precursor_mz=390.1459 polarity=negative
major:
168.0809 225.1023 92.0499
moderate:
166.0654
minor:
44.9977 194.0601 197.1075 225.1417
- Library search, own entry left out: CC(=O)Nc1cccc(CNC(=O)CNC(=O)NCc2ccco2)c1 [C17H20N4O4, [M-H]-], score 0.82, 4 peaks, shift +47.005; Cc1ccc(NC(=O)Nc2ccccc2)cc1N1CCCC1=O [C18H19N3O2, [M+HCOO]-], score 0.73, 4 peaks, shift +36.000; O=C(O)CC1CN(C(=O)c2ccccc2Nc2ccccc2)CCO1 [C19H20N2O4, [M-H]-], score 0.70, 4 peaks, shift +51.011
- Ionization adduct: [M+HCOO]-
- Predicted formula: C21H19N3O2
- Inferred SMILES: CN(C(=O)c1cccc(NC(=O)Nc2ccccc2)c1)c1ccccc1
- Instrument: Orbitrap ID-X
- Collision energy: NCE 60
